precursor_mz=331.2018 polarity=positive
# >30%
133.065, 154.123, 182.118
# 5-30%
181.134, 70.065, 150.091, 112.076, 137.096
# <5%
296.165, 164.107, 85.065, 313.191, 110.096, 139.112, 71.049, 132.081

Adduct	[M+H]+
Candidate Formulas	C10H28FN6O3P (+0.2 ppm), C19H26N2O3 (+0.5 ppm), C9H24F2N8O3 (+1.8 ppm), C15H30F3O2P (+2.9 ppm), C9H27FN8O2S (-5.0 ppm); 16 CHNOPSFCl formulas within 5 ppm
Formula	C19H26N2O3
Fragments	182.118 C10H16NO2+, 154.123 C9H16NO+, 133.065 C9H9O+
Smiles	CC1(C)C2OCCCC2C1(N)C(=O)NC1c2ccccc2CC1O
Instrument	Orbitrap ID-X
Collision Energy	30% (normalized)
